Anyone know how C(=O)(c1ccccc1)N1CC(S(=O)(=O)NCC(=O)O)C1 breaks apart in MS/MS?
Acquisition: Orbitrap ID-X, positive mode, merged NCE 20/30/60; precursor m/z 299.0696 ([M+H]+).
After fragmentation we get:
Strong: 105.0331,95.0488
Medium: 299.0699,77.0383
Weak: 114.0545,53.0384,161.0342
